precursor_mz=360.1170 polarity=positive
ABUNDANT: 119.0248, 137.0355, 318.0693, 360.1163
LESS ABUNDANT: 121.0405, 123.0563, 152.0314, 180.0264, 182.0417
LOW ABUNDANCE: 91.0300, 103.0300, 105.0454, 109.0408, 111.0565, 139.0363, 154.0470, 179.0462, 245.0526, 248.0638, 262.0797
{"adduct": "[M+H]+", "candidate_formulas": "C18H15F2N3O3 (+4.4 ppm), C13H13F4N7O (-5.7 ppm), C23H15F2NO (-6.8 ppm); 93 CHNOPSFCl formulas within 10 ppm", "formula": "C18H15F2N3O3", "precursor_ion": "C18H16F2N3O3+", "groups": "amide, benzene ring, pyridine, aryl fluoride", "smiles": "CC(C)Oc1ccc(NC(=O)c2cc(-c3c(F)cccc3F)no2)cn1", "instrument": "Bruker timsTOF Pro 2", "collision_energy": "20/40/60 eV combined"}
